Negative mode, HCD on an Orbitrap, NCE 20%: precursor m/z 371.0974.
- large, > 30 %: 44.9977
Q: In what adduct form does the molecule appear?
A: [M+HCOO]-
Q: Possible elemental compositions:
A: C14H13F3N4O2 (+0.4 ppm), C11H17ClF6N2 (+2.3 ppm), C10H23N4O2PS2 (-2.5 ppm), C17H15FN4S (-2.9 ppm), C17H12F2N4O (+3.9 ppm); 33 CHNOPSFCl formulas within 5 ppm
Q: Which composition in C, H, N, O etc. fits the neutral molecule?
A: C14H13F3N4O2
Q: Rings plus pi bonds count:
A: 9
Q: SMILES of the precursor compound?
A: O=C(c1ccoc1)N1CCN(c2ccc(C(F)(F)F)nn2)CC1
